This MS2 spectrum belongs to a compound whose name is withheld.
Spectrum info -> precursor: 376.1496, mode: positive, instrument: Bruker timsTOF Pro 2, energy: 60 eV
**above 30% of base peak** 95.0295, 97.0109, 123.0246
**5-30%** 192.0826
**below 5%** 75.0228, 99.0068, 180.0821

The [M+H]+ assignment implies a neutral mass of 376.1496 - 1.0073 = 375.1423 Da.
Mass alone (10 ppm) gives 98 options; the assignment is C19H22FN3O2S, error +1.7 ppm, RDBE 10.
The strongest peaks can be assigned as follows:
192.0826 C11H11FNO+, loss of C8H12N2OS
123.0246 C7H4FO+, loss of C12H19N3OS
97.0109 C5H5S+, loss of C14H18FN3O2
95.0295 C6H4F+, loss of C13H19N3O2S
75.0228 C6H3+, loss of C13H20FN3O2S
Putative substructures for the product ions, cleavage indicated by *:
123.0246 *C(=O)c1ccc(F)cc1
97.0109 *Cc1cccs1
95.0295 *c1ccc(F)cc1
75.0228 *c1ccc(*)cc1
Our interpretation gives 2-[4-(4-fluorobenzoyl)-1,4-diazepan-1-yl]-N-[(thiophen-2-yl)methyl]acetamide (C19H22FN3O2S): C1CN(C(=O)c2ccc(F)cc2)CCCN1CC(=O)NCc1cccs1
